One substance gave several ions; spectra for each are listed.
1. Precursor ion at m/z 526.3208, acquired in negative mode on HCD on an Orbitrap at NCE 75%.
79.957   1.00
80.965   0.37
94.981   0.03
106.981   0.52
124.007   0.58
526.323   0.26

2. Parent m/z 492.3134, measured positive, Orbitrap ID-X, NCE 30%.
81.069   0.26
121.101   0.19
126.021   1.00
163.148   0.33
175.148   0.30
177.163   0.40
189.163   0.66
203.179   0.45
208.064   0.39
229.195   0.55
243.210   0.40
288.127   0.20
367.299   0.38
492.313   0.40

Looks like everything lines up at 527.3281 from 526.3208 as [M-H]-; 527.3273 from 492.3134 as [M+H-2H2O]+ neutral.
Neutral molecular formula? C28H49NO6S
Assigned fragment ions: from the [M-H]- precursor, 124.007 C2H6NO3S-, 106.981 C2H3O3S-, 94.981 CH3O3S-, 80.965 HO3S-, 79.957 O3S-
Molecule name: Tauro-Obeticholic acid
Structure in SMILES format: C(C)(CCC(=O)NCCS(=O)(=O)O)C1CCC2C3C(O)C(CC)C4CC(O)CCC4(C)C3CCC12C
